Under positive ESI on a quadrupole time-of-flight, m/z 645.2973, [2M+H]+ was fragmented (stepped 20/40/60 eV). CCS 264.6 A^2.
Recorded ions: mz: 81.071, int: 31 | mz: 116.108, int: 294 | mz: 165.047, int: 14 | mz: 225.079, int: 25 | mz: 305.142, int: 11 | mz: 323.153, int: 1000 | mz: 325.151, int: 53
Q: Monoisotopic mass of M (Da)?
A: 322.1448
Q: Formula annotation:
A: C17H23ClN2O2
Q: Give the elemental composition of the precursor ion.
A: C34H47Cl2N4O4+
Q: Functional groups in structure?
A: alcohol; urea; benzene ring; aryl chloride
Q: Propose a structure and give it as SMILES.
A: O=C(NC1CCC(CO)C1)NC1CC(c2cccc(Cl)c2)C1
